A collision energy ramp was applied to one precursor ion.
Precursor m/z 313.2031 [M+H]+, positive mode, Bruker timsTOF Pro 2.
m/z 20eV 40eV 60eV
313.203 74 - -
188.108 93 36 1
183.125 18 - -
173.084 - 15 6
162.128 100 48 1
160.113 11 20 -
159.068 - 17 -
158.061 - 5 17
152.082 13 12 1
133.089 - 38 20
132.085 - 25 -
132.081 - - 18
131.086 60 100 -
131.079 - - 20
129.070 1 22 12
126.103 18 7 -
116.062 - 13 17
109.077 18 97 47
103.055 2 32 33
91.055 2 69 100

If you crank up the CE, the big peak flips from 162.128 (C11H16N+) to 91.055 (C7H7+).
Question: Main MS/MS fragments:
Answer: 188.108 C12H14NO+, 183.125 C8H15N4O+, 162.128 C11H16N+, 160.113 C11H14N+, 159.068 C8H7N4+, 158.061 C10H8NO+, 152.082 C7H10N3O+, 133.089 C9H11N+
Question: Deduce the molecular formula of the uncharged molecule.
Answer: C18H24N4O
Question: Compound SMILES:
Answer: Cn1nccc1CCNC(=O)N(C)CC1(c2ccccc2)CC1
